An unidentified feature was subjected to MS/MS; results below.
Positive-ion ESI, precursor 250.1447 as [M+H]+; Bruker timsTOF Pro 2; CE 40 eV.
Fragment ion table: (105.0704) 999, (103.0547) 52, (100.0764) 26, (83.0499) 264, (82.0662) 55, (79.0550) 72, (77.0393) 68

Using [M+H]+, the arithmetic 250.1447 - 1.0073 gives 249.1374 Da for M.
Accurate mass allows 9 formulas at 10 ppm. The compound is C14H19NO3 (+3.7 ppm, 6 rings plus double bonds).
Fragment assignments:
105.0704 C8H9+, loss of C6H11NO3
103.0547 C8H7+, loss of C6H13NO3
83.0499 C5H7O+, loss of C9H13NO2
82.0662 C5H8N+, loss of C9H12O3
79.0550 C6H7+, loss of C8H13NO3
77.0393 C6H5+, loss of C8H15NO3; phenyl
Structural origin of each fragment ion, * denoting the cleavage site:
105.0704 *Cc1cccc(C)c1
103.0547 *Cc1cccc(C)c1
83.0499 *CC1(*)CCOC1
79.0550 *c1cccc(*)c1
Our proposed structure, Cc1cccc(CC(=O)NCC2(O)CCOC2)c1, matches the formula C14H19NO3.
